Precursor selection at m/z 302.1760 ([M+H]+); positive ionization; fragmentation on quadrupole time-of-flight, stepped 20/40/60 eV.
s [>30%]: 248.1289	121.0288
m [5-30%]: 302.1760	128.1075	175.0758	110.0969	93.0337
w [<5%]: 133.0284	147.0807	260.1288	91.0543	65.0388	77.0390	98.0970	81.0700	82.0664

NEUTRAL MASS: 301.1678
PRECURSOR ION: C18H24NO3+
FORMULA: C18H23NO3
RDBE: 8
SMILES: O=C(c1ccccc1OCC1CC1)N1CCC2(CCOC2)C1
